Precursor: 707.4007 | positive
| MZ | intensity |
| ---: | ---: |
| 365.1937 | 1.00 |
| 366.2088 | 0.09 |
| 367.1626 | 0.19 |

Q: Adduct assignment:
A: [2M+Na]+
Q: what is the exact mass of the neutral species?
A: 342.2056
Q: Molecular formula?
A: C19H26N4O2
Q: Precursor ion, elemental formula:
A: C38H52N8NaO4+
Q: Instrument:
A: Bruker timsTOF Pro 2
Q: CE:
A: 60 eV
Q: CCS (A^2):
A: 281.6
